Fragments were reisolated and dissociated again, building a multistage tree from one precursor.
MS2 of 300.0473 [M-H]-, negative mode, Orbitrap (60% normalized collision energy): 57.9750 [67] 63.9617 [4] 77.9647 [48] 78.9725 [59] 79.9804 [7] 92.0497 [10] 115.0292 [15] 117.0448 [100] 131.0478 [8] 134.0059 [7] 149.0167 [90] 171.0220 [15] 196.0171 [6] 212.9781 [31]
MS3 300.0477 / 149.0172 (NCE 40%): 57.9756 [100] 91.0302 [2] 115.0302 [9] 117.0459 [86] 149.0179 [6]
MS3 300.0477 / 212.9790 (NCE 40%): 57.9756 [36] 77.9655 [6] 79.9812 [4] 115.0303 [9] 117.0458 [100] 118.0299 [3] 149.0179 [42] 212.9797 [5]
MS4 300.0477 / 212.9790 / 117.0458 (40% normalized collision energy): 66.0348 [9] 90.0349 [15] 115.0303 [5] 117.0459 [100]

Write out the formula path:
C11H14N3O3S2-, minus C4H9NO3S gives C7H5N2S-
C11H14N3O3S2-, minus C4H9NO gives C7H5N2O2S2-
formula: C11H15N3O3S2
smiles: NS(=O)(=O)c1ccc(NC(=S)N2CCOCC2)cc1
